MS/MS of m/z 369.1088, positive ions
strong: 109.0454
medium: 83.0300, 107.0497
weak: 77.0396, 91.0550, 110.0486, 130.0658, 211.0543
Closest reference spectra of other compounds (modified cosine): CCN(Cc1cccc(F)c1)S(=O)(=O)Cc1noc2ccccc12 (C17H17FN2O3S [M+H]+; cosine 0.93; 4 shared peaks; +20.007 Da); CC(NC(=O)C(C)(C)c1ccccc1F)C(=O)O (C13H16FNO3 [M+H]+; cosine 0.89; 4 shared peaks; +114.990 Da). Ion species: [M+H]+. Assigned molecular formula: C17H18F2N2O3S. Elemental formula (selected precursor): C17H19F2N2O3S+. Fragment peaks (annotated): 107.0497 C7H7O+. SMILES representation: c12ccc(S(N)(=O)=O)cc1N(Cc1ccccc1OC(F)F)CCC2. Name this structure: 1-{[2-(difluoromethoxy)phenyl]methyl}-1,2,3,4-tetrahydroquinoline-7-sulfonamide. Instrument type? Bruker timsTOF Pro 2. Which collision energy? 60 eV. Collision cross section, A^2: 177.7.
